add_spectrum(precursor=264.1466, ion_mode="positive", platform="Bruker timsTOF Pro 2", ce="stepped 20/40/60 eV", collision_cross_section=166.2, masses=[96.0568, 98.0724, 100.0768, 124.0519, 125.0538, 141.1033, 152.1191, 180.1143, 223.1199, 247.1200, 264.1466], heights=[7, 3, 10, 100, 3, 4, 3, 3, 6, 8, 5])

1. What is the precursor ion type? [M+H]+
2. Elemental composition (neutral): C12H17N5O2
3. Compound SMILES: Cc1cc(NC(=O)Nc2c(C)noc2C(C)C)[nH]n1
